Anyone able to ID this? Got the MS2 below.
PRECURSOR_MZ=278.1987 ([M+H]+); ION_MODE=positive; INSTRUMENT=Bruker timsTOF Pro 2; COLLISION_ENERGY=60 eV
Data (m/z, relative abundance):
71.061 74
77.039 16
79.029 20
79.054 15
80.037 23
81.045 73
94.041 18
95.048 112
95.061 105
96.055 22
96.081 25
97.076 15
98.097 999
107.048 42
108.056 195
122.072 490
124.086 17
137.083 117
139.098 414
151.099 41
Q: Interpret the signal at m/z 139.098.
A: C6H11N4+
Q: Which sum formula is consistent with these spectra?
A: C14H23N5O
Q: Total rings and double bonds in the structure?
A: 6
Q: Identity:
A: 1-[4-({[2-(dimethylamino)pyrimidin-4-yl]amino}methyl)piperidin-1-yl]ethan-1-one
Q: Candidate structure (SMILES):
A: CC(=O)N1CCC(CNc2ccnc(N(C)C)n2)CC1
